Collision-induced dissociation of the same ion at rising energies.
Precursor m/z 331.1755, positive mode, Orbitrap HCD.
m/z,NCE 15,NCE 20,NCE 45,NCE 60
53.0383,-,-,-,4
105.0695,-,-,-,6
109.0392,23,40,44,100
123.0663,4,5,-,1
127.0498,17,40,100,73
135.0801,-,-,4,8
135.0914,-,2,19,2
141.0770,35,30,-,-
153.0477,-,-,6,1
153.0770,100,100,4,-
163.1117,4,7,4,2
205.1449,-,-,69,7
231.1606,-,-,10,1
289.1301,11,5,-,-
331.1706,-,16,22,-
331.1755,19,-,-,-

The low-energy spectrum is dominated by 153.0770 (C6H9N4O+), the high-energy spectrum by 109.0392 (C5H5N2O+).
Ionization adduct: [M+H]+
Product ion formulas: 289.1301 C14H17N4O3+; 153.0770 C6H9N4O+; 141.0770 C5H9N4O+; 135.0914 C8H11N2+; 109.0392 C5H5N2O+
Best-fit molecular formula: C17H22N4O3
What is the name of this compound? N'-[(2-isopropyl-5-methylphenoxy)acetyl]-3-methyl-1H-pyrazole-5-carbohydrazide
Proposed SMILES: C(C)(C)c1ccc(C)cc1OCC(=O)NNC(=O)c1cc(C)[nH]n1
